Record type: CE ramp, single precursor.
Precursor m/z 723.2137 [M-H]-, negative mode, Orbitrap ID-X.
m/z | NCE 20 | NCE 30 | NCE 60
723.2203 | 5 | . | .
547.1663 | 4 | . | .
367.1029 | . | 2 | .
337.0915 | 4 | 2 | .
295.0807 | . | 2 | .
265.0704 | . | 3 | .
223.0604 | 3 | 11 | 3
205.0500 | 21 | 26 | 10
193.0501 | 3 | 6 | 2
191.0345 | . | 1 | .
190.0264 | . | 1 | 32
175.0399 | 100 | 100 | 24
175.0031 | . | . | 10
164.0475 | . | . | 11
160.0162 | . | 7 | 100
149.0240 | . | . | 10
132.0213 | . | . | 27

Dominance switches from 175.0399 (C10H7O3-) to 160.0162 (C9H4O3-) across the collision energy range.
Question: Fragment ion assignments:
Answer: 223.0604 C11H11O5-, 205.0500 C11H9O4-, 190.0264 C10H6O4-, 175.0399 C10H7O3-, 175.0031 C9H3O4-, 164.0475 C9H8O3-, 160.0162 C9H4O3-, 132.0213 C8H4O2-
Question: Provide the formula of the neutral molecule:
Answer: C33H40O18
Question: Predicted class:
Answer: Cinnamic acids and derivatives / Hydroxycinnamic acids and derivatives
Question: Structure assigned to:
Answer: 1-Sinapoyl-2-feruloylgentiobiose
Question: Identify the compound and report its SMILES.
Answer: OC1C(O)C(CO)OC(OCC2OC(OC(=O)C=Cc3cc(OC)c(O)c(OC)c3)C(OC(=O)C=Cc3ccc(O)c(OC)c3)C(O)C2O)C1O
Question: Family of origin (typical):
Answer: Brassicaceae
